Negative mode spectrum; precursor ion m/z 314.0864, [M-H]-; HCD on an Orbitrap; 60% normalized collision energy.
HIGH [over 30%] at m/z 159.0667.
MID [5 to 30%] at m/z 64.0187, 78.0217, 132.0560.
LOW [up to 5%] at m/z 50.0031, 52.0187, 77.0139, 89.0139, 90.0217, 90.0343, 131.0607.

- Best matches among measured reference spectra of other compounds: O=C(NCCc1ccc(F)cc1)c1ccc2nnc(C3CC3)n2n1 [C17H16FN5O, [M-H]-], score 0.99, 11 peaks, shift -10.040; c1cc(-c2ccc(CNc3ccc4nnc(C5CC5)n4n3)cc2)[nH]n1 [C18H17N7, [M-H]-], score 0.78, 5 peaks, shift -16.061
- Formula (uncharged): C15H11F2N5O
- Interpreted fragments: 90.0343 C6H4N-
- What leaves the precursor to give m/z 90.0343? C9H6F2N4O
- In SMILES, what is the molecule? C1CC1c1nnc2ccc(C(=O)Nc3ccc(F)c(F)c3)nn12
